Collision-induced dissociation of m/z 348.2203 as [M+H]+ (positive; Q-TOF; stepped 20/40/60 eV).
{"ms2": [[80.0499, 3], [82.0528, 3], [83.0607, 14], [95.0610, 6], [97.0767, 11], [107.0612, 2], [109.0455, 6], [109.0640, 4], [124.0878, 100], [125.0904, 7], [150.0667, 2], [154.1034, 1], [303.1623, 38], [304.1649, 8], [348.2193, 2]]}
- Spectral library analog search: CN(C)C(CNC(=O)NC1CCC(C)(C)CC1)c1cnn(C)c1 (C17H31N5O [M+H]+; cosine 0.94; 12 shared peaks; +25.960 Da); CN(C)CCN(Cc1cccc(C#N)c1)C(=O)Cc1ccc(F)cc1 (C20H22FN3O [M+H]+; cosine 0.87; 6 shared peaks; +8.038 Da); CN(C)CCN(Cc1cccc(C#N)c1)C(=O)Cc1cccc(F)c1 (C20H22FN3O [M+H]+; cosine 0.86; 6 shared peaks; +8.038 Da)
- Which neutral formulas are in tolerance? C17H33NO4S (0.0 ppm), C18H26FN5O (+2.5 ppm), C19H35Cl2N (-4.7 ppm); 18 CHNOPSFCl formulas within 10 ppm
- Give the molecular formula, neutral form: C18H26FN5O
- Exercise: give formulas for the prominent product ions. 303.1623 C16H20FN4O+; 109.0455 C7H6F+; 97.0767 C5H9N2+; 83.0607 C4H7N2+; 80.0499 C5H6N+
- Motif-indicating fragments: 109.0455 = fluorobenzyl
- Write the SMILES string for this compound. C(CCNC(=O)NCC(c1cnn(C)c1)N(C)C)c1cccc(F)c1
